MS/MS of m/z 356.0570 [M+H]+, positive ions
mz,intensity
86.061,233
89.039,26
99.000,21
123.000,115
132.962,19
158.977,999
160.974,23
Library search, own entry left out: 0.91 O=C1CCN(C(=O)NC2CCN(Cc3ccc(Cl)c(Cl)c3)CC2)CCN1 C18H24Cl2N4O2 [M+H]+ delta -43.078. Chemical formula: C15H15Cl2N3O3. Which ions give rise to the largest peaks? 158.977 C7H5Cl2+; 123.000 C7H4Cl+; 86.061 C4H8NO+. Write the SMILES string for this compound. Cc1noc(C2COCCN2C(=O)Cc2c(Cl)cccc2Cl)n1. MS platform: Bruker timsTOF Pro 2. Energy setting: 60 eV. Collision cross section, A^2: 173.9.
